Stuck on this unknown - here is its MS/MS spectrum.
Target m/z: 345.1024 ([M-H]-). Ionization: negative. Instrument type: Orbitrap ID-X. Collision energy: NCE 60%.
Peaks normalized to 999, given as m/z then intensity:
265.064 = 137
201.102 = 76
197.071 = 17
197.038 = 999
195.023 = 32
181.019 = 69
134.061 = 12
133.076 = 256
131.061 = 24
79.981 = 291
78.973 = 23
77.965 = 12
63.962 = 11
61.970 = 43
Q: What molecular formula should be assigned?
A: C16H18N4O3S
Q: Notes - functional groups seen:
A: amide; sulfonamide; benzene ring; pyrazole
Q: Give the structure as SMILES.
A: O=C(C1CC1)N1CCc2ccc(S(=O)(=O)NCc3ccn[nH]3)cc21
